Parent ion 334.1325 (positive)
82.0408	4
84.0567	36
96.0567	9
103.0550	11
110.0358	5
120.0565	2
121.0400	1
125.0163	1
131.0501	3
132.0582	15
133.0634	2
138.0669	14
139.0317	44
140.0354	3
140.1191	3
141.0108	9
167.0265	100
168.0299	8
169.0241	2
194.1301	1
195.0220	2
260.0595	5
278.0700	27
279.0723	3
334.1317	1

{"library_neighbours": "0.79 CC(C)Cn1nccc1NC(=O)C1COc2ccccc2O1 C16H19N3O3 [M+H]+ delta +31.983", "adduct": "[M+H]+", "neutral_mass": "333.1244", "formula": "C17H20ClN3O2", "fragments": "278.0700 C13H13ClN3O2+, 167.0265 C9H8ClO+, 141.0108 C7H6ClO+, 139.0317 C8H8Cl+, 138.0669 C6H8N3O+, 103.0550 C8H7+, 96.0567 C4H6N3+, 84.0567 C3H6N3+", "name": "6-chloro-N-[1-(2-methylpropyl)-1H-pyrazol-4-yl]-3,4-dihydro-2H-1-benzopyran-3-carboxamide", "smiles": "CC(C)Cn1cc(NC(=O)C2COc3ccc(Cl)cc3C2)cn1", "instrument": "Bruker timsTOF Pro 2", "collision_energy": "40 eV", "ccs": "184.9"}
